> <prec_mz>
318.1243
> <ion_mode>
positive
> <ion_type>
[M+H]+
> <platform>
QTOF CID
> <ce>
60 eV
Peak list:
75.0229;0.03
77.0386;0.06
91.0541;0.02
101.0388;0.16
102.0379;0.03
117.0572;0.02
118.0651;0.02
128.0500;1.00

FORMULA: C19H15N3O2
SMILES: C1CC(=O)Nc2ccc(NC(=O)c3ccc4ccccc4n3)cc21
